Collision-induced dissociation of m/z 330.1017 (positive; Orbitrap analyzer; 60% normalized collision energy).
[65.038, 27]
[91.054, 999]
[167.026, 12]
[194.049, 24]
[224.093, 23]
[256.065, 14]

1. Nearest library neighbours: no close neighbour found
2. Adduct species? [M+H]+
3. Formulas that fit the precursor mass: C15H15N5O2S (-0.7 ppm), C15H21ClNO3P (-1.0 ppm), C10H15F4N5OS (+3.3 ppm), C16H16N3O3P (+4.5 ppm); 30 CHNOPSFCl formulas within 5 ppm
4. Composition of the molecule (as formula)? C15H15N5O2S
5. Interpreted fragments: 91.054 C7H7+
6. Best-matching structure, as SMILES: CC(Sc1nc2c(N)ncnc2n1Cc1ccccc1)C(=O)O
